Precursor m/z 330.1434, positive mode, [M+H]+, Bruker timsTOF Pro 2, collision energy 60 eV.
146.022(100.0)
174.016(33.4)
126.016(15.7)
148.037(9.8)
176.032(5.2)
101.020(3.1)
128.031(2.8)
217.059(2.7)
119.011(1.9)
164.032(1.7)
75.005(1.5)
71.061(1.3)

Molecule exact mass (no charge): 329.1351. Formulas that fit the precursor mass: C16H22F2NO2P (+1.5 ppm), C15H18F3N3O2 (+3.1 ppm), C9H21ClFN7O3 (-5.2 ppm), C10H21F2N5O3S (+8.5 ppm), C20H18F3N (-9.1 ppm); 48 CHNOPSFCl formulas within 10 ppm. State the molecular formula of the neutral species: C15H18F3N3O2. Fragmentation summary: 176.032 C7H5F3NO+, 174.016 C7H3F3NO+, 148.037 C6H5F3N+, 146.022 C6H3F3N+, 126.016 C6H2F2N+. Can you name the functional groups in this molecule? amide, lactam, pyridine, piperazine, trifluoromethyl. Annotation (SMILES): CC(C)CC1C(=O)NCCN1C(=O)c1cncc(C(F)(F)F)c1.
